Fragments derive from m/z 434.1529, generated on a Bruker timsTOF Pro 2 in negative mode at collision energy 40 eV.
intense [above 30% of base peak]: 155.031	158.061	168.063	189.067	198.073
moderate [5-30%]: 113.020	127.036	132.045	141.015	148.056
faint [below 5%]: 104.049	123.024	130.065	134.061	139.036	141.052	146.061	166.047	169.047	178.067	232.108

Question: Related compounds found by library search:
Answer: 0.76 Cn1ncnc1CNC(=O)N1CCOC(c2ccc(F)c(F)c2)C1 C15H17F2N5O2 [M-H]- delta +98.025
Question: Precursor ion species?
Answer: [M+HCOO]-
Question: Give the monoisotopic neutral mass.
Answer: 389.1551
Question: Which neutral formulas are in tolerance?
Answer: C17H26Cl2FN5 (-0.6 ppm), C20H21F2N3O3 (-1.0 ppm), C20H24ClF4N (+3.5 ppm), C21H19F4N3 (+8.2 ppm); 105 CHNOPSFCl formulas within 10 ppm
Question: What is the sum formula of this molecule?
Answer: C20H21F2N3O3
Question: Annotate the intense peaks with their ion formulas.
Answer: 198.073 C10H10F2NO-, 189.067 C10H9N2O2-, 168.063 C9H8F2N-, 158.061 C10H8NO-, 132.045 C8H6NO-
Question: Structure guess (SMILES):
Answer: CNC(=O)c1ccc(CNC(=O)N2CCOC(c3ccc(F)c(F)c3)C2)cc1
Question: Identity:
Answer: 2-(3,4-difluorophenyl)-N-{[4-(methylcarbamoyl)phenyl]methyl}morpholine-4-carboxamide
